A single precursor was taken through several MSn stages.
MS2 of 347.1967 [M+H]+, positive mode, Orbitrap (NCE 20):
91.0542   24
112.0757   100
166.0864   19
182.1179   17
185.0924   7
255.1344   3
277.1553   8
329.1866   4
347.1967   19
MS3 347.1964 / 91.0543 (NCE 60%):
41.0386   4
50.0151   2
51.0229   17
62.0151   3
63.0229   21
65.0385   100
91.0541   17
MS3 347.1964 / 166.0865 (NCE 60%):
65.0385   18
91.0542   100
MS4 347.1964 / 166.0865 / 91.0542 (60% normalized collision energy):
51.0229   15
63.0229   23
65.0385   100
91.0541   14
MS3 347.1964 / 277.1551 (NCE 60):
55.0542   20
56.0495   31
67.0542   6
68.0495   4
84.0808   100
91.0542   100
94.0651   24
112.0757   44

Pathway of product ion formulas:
C19H27N2O4+, minus C12H20N2O4 gives C7H7+
C19H27N2O4+, minus C10H15NO2 gives C9H12NO2+, minus C2H5NO2 gives C7H7+
C19H27N2O4+, minus C4H6O gives C15H21N2O3+
FORMULA	C19H26N2O4
SMILES	CC(C)C(=O)N1CCC(C(=O)N(CC(=O)O)Cc2ccccc2)CC1
